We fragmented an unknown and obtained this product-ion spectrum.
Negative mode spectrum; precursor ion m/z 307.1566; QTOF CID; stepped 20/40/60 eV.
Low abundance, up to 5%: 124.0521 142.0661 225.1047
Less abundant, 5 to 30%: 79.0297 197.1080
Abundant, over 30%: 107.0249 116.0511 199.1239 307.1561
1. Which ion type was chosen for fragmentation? [M-H]-
2. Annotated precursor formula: C18H19N4O-
3. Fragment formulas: 199.1239 C13H15N2-, 116.0511 C8H6N-, 107.0249 C5H3N2O-
4. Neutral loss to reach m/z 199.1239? C5H4N2O
5. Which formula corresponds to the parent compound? C18H20N4O
6. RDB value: 11
7. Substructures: amide; benzene ring; indole; piperidine; imidazole
8. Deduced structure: O=C(Cc1ncc[nH]1)N1CCCCC1c1cc2ccccc2[nH]1
